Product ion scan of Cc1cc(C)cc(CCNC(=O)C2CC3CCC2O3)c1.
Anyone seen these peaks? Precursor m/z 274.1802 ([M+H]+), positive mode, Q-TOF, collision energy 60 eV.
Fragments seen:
mz: 65.039 77.039 79.054 81.033 81.070 91.054 93.070 103.055 105.070 107.086 115.054 117.070 118.077 129.070 131.086 133.102
Relative: 0.03 0.78 0.61 0.18 0.06 0.83 0.09 0.18 1.00 0.08 0.55 0.63 0.43 0.07 0.43 0.52
ion: [C5H5+] [C6H5+] [C6H7+] [C5H5O+] [C6H9+] [C7H7+] [C7H9+] [C8H7+] [C8H9+] [C8H11+] [C9H7+] [C9H9+] [C9H10+] [C10H9+] [C10H11+] [C10H13+]
